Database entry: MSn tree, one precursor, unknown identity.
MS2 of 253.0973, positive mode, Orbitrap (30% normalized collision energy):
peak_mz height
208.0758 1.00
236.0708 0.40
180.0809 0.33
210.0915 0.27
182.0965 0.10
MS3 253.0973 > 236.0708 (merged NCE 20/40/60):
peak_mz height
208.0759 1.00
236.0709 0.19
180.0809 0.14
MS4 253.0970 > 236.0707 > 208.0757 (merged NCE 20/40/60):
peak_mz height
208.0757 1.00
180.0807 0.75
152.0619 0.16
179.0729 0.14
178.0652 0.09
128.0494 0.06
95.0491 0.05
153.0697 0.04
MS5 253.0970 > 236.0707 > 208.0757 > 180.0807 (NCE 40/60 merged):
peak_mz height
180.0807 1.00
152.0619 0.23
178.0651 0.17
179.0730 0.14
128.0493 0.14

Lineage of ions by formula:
C15H13N2O2+ -(H3N)-> C15H10NO2+ -(CO)-> C14H10NO+ -(CO)-> C13H10N+
1. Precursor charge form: [M+H]+
2. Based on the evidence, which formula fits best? C15H12N2O2
3. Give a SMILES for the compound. NC(=O)N1c2ccccc2CC(=O)c2ccccc21
4. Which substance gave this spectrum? Oxcarbazepine
